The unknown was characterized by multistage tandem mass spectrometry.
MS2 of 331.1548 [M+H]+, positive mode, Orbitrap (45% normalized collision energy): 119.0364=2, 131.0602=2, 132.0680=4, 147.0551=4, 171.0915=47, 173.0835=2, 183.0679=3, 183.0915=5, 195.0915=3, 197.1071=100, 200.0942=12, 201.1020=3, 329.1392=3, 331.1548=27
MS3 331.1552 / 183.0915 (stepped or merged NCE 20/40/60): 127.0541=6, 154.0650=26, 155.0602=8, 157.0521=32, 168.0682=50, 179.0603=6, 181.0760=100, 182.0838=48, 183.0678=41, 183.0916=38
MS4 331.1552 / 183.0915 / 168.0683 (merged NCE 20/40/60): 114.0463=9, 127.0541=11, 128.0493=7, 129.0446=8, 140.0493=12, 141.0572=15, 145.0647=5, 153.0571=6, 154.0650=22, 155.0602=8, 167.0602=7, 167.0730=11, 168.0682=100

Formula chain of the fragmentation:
C20H19N4O+, minus C8H8N2O gives C12H11N2+, minus CH3 gives C11H8N2+
1. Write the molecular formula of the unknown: C20H18N4O
2. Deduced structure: c1cnc2nc(C3CCN(c4nccc5occc45)CC3)ccc2c1
